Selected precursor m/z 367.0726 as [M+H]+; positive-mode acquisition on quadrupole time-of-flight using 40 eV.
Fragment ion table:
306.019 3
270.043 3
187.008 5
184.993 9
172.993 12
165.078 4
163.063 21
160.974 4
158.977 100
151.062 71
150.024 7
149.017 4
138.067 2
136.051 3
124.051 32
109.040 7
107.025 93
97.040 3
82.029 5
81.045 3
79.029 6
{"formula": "C16H16Cl2N4O2", "smiles": "COCCC(Nc1ncnc2onc(C)c12)c1ccc(Cl)c(Cl)c1"}
